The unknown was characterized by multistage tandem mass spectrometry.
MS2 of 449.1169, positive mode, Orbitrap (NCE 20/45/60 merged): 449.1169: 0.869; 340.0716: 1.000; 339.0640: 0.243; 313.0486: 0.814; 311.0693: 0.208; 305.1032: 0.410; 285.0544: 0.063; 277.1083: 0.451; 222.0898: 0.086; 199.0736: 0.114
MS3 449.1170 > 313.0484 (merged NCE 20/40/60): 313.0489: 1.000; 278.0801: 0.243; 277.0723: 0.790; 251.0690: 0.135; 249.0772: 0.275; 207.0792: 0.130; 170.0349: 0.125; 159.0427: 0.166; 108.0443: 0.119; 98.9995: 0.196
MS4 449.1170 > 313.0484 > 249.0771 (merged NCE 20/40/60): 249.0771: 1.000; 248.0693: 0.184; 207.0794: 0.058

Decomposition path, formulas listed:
C24H19ClFN4O2+ -(C9H9F)-> C15H10ClN4O2+ -(CHClO)-> C14H9N4O+
ADDUCT	[M+H]+
FORMULA	C24H18ClFN4O2
CLASS	Organoheterocyclic compounds > Diazanaphthalenes > Benzodiazines
SMILES	O=C(C=C)Nc1ccc2ncnc(Nc3ccc(OCc4cccc(F)c4)c(Cl)c3)c2c1
NAME	Allitinib
